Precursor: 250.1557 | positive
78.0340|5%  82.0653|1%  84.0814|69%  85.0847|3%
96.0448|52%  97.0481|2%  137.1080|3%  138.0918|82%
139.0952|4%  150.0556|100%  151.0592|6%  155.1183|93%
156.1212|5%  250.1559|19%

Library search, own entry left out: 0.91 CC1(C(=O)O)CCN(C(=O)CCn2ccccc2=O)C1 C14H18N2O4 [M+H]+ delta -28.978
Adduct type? [M+H]+
neutral_monoisotopic_mass: 249.1477
Formula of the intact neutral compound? C13H19N3O2
Fragment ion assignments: 155.1183 C8H15N2O+; 150.0556 C8H8NO2+; 138.0918 C8H12NO+; 96.0448 C5H6NO+; 84.0814 C5H10N+
Marker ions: 84.0814 = tetrahydropyridinium (piperidine type)
How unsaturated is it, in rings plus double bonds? 6
Structure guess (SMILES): NC1CCCN(C(=O)CCn2ccccc2=O)C1
Which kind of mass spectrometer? Bruker timsTOF Pro 2
Which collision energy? stepped 20/40/60 eV
